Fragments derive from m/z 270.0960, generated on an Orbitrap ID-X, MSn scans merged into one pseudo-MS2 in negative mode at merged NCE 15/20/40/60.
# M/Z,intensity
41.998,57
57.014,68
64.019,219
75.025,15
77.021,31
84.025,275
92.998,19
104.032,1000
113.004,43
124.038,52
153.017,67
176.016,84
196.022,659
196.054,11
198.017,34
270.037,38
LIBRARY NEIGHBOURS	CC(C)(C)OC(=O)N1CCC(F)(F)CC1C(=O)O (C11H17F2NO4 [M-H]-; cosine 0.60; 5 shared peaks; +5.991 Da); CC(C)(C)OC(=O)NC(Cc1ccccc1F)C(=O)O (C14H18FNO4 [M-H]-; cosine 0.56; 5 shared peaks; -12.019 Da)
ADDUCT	[M-H]-
CANDIDATE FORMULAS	C10H16F3NO4 (+0.5 ppm), C16H17NOS (+0.7 ppm), C6H15F2N7OS (+2.2 ppm); 9 CHNOPSFCl formulas within 5 ppm
FORMULA	C10H16F3NO4
GROUPS	carboxylic acid; carbamate; trifluoromethyl
SMILES	CC(C)(C)OC(=O)NC(CCC(F)(F)F)C(=O)O
